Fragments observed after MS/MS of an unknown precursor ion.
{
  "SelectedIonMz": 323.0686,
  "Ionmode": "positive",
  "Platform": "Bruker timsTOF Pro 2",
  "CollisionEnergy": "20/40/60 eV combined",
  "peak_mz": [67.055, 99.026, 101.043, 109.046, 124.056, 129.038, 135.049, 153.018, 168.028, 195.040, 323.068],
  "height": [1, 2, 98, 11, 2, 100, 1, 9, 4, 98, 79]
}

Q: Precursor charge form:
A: [M+H]+
Q: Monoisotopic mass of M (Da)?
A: 322.0610
Q: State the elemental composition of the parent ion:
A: C15H16FN2OS2+
Q: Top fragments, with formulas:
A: 195.040 C9H8FN2S+; 129.038 C6H9OS+; 109.046 C7H6F+; 101.043 C5H9S+
Q: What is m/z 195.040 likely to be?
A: C9H8FN2S+
Q: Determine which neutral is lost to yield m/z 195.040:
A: C6H8OS
Q: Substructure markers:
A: 109.046 = fluorobenzyl
Q: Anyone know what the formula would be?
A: C15H15FN2OS2
Q: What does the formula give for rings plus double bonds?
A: 9
Q: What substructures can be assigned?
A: amide; thioether; benzene ring; thiazole; aryl fluoride
Q: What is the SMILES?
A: O=C(Nc1nc(-c2ccc(F)cc2)cs1)C1CCSCC1
